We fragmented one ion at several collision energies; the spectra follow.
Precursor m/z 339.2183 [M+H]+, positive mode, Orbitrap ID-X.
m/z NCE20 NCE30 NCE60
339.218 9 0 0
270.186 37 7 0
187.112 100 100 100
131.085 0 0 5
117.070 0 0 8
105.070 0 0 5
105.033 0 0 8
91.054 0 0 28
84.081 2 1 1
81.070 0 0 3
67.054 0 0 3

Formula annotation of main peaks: 270.186 C18H24NO+; 187.112 C13H15O+; 91.054 C7H7+
Neutral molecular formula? C20H26N4O
Structure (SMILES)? O=C(c1ccc(C2CCCCC2)cc1)N1CCCC(n2ccnn2)C1
